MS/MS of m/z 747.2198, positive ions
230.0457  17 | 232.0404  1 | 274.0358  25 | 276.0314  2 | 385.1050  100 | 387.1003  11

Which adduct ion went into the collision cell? [2M+Na]+
What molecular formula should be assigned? C17H19ClN4O3
Instrument: Bruker timsTOF Pro 2
CE: 40 eV
CCS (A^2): 267.4
